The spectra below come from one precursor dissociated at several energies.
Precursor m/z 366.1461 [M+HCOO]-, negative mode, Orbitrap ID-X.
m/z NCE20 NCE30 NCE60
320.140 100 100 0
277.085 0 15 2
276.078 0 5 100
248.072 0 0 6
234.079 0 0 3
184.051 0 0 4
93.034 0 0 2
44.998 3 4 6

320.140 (C19H18N3O2-) dominates at low energy and 276.078 (C16H10N3O2-) at high energy.
1. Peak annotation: 320.140 C19H18N3O2-; 276.078 C16H10N3O2-
2. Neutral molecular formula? C19H19N3O2
3. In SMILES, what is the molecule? CC(C)Oc1ccc(C(=O)Nc2cccc(-c3ccn[nH]3)c2)cc1
